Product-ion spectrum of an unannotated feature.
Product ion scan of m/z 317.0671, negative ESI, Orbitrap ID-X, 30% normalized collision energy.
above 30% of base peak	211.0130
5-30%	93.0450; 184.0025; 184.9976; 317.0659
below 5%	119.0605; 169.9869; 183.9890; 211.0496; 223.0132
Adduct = [M-H]-
Formula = C15H12F2N4S
Smiles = Fc1cc(F)c2nc(NC3CN(c4ccccn4)C3)sc2c1
